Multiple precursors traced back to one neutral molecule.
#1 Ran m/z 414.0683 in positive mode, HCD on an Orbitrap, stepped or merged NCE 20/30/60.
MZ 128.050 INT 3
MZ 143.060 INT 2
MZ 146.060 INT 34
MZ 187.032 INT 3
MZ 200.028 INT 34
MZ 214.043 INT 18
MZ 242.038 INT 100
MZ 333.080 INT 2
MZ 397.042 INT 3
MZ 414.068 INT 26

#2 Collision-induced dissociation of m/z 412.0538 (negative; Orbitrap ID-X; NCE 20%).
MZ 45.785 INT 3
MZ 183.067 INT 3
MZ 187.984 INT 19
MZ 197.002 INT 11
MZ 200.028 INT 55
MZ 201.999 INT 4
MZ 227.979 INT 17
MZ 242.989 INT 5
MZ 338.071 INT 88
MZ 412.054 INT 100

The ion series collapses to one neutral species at 413.0610 from 414.0683 as [M+H]+, 413.0611 from 412.0538 as [M-H]-.
{"formula": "C18H15N5O3S2", "fragments": "from the [M+H]+ precursor, 242.038 C12H8N3OS+, 214.043 C11H8N3S+, 200.028 C10H6N3S+", "smiles": "NS(=O)(=O)c1ccc(NC(=O)CSc2nnc3ccc4ccccc4n23)cc1"}
